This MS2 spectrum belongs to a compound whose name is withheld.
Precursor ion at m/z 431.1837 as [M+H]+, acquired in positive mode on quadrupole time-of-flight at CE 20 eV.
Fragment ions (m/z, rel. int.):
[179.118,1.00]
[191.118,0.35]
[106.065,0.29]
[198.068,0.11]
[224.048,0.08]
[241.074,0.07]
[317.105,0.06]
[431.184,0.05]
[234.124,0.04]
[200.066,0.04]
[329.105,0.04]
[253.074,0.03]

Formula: C22H27ClN4O3
Smiles: CC(C)NC(=O)Nc1ccc(CNC(=O)N2CCOC(c3ccccc3Cl)C2)cc1
